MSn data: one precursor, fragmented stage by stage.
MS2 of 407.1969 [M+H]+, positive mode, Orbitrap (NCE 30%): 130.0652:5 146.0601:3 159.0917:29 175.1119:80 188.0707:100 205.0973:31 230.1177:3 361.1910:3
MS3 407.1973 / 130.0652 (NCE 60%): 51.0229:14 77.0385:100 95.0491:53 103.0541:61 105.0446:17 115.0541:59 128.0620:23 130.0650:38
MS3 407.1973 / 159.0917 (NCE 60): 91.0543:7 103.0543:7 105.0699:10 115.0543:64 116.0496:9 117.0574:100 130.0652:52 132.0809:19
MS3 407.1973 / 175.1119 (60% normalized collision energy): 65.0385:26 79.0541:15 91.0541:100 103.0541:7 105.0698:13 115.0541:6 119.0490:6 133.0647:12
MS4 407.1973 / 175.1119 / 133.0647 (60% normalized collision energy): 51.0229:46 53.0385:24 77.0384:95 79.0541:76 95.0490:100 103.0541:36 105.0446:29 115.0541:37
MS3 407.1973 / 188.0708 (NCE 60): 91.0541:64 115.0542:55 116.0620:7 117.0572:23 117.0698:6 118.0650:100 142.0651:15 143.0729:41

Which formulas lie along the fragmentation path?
C24H27N2O4+, minus C15H19NO4 gives C9H8N+
C24H27N2O4+, minus C14H16O4 gives C10H11N2+
C24H27N2O4+, minus C12H12N2O3 gives C12H15O+, minus C3H6 gives C9H9O+
C24H27N2O4+, minus C13H17NO2 gives C11H10NO2+
Q: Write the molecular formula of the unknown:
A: C24H26N2O4
Q: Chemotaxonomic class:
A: Organic acids and derivatives / Carboxylic acids and derivatives
Q: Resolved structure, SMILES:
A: c12ccccc1[nH]cc2CC(NC(=O)Cc1ccc2c(c1)CCC(C)(C)O2)C(=O)O
